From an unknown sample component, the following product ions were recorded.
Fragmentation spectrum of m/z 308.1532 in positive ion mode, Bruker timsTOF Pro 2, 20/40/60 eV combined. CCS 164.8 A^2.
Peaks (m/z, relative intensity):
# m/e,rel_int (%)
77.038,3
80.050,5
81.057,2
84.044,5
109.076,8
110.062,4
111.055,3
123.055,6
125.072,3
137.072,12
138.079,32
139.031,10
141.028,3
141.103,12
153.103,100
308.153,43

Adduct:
[M+H]+
What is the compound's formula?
C16H22ClN3O
Connectivity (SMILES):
c1(CNCc2c(CC)nn(C)c2OC)ccc(C)c(Cl)c1
